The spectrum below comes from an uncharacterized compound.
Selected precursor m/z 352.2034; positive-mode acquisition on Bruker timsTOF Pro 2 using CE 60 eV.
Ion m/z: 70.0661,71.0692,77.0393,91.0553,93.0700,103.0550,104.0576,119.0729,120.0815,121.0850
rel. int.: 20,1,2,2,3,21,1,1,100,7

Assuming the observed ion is [M+H]+, M is 352.2034 - 1.0073 = 351.1961 Da.
Filtering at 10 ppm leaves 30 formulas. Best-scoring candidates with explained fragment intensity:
C18H26FN3O3 +0.9 ppm, 99%
C15H27F2N3O4 -2.4 ppm, 99%
C21H25N3O2 +4.1 ppm, 99%
C11H23F2N9O2 +5.3 ppm, 99%
C18H29N3O2S -5.5 ppm, 99%
Equal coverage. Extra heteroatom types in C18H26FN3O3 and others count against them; C21H25N3O2 stands (+4.1 ppm, RDBE 11).
Consistent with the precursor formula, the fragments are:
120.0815 C8H10N+, loss of C13H16N2O2; phenylalanine immonium
103.0550 C8H7+, loss of C13H19N3O2
70.0661 C4H8N+, loss of C17H18N2O2; pyrrolinium (proline/pyrrolidine immonium)
Putative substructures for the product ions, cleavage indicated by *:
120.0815 *NC(*)Cc1ccccc1
103.0550 *C(*)Cc1ccccc1
70.0661 *C1CCCN1
Which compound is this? N,3-diphenyl-2-[2-(pyrrolidin-2-yl)acetamido]propanamide, C21H25N3O2, SMILES N(C(=O)C(Cc1ccccc1)NC(=O)CC1CCCN1)c1ccccc1.
